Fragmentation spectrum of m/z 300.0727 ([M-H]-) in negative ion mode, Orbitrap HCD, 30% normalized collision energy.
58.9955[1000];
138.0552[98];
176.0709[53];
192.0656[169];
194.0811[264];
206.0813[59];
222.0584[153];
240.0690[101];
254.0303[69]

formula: C13H19NO3S2
fragments: 194.0811 C10H12NO3-; 192.0656 C10H10NO3-; 58.9955 C2H3S-
rdbe: 5
smiles: S1CCSCC(O)(CNC(=O)c2cc(C)oc2C)C1
